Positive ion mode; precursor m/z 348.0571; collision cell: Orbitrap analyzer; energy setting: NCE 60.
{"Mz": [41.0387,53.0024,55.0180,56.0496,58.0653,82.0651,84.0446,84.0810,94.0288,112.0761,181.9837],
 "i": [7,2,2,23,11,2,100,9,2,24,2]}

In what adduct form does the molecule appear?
[M+H]+
Neutral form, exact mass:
347.0495
Ion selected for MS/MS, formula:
C16H15ClN3O2S+
Identify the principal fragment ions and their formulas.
112.0761 C6H10NO+; 84.0446 C4H6NO+; 56.0496 C3H6N+
Determine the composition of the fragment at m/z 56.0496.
C3H6N+
The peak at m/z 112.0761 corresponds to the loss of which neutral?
C10H5ClN2OS
So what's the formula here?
C16H14ClN3O2S
Total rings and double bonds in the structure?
11
Notes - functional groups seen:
lactam, benzene ring, thiophene, aryl chloride
Connectivity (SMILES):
CCN1CC(c2nc(-c3sc4ccccc4c3Cl)no2)CC1=O
